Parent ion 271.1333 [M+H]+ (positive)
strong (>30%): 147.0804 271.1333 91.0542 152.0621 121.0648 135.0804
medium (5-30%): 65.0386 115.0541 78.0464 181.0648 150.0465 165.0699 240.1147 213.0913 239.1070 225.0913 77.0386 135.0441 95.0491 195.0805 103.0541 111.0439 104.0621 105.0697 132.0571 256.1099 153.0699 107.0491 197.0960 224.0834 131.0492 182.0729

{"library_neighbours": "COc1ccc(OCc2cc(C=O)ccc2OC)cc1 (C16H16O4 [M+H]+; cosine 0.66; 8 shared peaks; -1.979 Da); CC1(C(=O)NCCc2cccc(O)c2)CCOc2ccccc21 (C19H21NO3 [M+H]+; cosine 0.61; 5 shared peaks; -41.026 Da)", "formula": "C17H18O3", "precursor_ion": "C17H19O3+", "fragments": "147.0804 C10H11O+; 121.0648 C8H9O+; 91.0542 C7H7+", "class": "Stilbenes", "np_class": "Shikimates and Phenylpropanoids / Stilbenoids / Monomeric stilbenes", "smiles": "COc1cc(C=Cc2ccc(OC)cc2)cc(OC)c1", "reported_from": "Virola elongata, Streptomyces avermitilis", "instrument": "Orbitrap ID-X, MSn scans merged into one pseudo-MS2", "collision_energy": "merged NCE 20/30/40/60"}
